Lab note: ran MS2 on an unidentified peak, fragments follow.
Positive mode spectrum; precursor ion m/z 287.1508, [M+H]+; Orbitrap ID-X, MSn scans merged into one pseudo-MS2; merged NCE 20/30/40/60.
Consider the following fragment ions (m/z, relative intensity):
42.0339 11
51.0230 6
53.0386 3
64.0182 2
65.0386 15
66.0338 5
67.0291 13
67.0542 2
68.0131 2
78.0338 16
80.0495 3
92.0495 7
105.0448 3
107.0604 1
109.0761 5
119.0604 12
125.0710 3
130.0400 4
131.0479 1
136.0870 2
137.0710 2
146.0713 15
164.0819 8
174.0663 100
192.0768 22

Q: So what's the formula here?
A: C15H18N4O2
Q: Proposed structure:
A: c1(C(=O)N2CCOCC23CC3)cnn2c(C)cc(C)nc12
